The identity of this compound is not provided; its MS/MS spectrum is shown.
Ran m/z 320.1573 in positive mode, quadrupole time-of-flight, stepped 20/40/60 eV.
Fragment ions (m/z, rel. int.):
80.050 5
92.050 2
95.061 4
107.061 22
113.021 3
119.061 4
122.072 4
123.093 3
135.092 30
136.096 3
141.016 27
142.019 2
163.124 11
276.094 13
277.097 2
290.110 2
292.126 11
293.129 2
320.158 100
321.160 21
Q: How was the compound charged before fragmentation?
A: [M+H]+
Q: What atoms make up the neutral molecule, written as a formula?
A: C17H19F2N3O
Q: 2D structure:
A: CCN(CC)c1ccc(CNC(=O)c2ccc(F)cc2F)cn1
